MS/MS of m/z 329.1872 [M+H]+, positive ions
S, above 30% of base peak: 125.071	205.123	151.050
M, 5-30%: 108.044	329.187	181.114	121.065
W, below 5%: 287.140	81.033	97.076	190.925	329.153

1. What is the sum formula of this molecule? C19H24N2O3
2. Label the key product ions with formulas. 205.123 C13H17O2+; 151.050 C7H7N2O2+; 125.071 C6H9N2O+
3. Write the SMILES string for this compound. CC(=NNC(=O)c1cc(C(C)C)cc(C(C)C)c1O)c1ccco1
4. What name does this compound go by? N'-[1-(2-furyl)ethylidene]-2-hydroxy-3,5-diisopropylbenzohydrazide
5. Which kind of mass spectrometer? Orbitrap ID-X
6. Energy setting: NCE 30
